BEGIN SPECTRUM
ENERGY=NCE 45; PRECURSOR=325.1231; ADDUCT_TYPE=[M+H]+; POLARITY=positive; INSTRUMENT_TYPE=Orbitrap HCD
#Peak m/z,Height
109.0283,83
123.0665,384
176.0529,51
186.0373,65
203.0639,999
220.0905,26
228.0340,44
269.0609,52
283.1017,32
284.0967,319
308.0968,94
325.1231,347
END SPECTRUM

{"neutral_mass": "324.1157", "formula": "C16H16N6S", "smiles": "Cc1nn(-c2ncnc3sc4c(c23)CCCCC4)c(N)c1C#N"}
